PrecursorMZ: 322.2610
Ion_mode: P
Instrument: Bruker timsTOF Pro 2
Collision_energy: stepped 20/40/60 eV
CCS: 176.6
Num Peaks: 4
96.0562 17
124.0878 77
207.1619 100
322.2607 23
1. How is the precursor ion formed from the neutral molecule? [M+H]+
2. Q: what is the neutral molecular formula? C17H31N5O
3. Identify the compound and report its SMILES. CCn1nc(C)c(CN2CCCC2CN2CC(C)OC(C)C2)n1
